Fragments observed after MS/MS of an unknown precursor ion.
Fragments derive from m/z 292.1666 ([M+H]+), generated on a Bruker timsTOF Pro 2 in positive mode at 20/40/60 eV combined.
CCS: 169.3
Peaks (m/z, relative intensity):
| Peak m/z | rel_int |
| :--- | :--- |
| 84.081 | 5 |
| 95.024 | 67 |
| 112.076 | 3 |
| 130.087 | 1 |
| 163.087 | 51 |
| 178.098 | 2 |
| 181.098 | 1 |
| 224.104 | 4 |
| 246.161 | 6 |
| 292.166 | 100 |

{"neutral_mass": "291.1583", "precursor_ion": "C15H22N3O3+", "fragments": "246.161 C14H20N3O+; 163.087 C9H11N2O+; 95.024 C4H3N2O+", "neutral_losses": "CH2O2 (formic acid (or H2O + CO)) to 246.161", "formula": "C15H21N3O3", "rdbe": "7", "groups": "carboxylic acid, amide, pyrrolidine, pyrazole", "smiles": "CC1(C(=O)O)CCN(C(=O)c2ccn(C3CCCC3)n2)C1", "name": "1-(1-cyclopentyl-1H-pyrazole-3-carbonyl)-3-methylpyrrolidine-3-carboxylic acid"}
